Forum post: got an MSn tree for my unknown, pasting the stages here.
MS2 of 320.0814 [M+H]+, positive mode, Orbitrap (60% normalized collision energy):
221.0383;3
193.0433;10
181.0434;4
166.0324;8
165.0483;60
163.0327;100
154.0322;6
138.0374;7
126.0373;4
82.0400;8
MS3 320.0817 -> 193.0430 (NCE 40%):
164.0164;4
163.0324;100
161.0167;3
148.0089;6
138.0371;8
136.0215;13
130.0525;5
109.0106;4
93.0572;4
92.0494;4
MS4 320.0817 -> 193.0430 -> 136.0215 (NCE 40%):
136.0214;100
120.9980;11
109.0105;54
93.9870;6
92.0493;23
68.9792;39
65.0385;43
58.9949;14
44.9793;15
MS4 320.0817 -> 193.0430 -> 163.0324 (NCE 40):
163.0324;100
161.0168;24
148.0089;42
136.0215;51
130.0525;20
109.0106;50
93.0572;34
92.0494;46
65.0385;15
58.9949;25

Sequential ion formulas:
C13H14N5O3S+ -(C4H5N3O2)-> C9H9N2OS+ -(C2H3NO)-> C7H6NS+
C13H14N5O3S+ -(C4H5N3O2)-> C9H9N2OS+ -(CH2O)-> C8H7N2S+
{"formula": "C13H13N5O3S", "smiles": "Cc1noc(NC(=O)Cn2cnc3sc(C)c(C)c3c2=O)n1", "name": "2-{5,6-dimethyl-4-oxo-3H,4H-thieno[2,3-d]pyrimidin-3-yl}-N-(3-methyl-1,2,4-oxadiazol-5-yl)acetamide"}
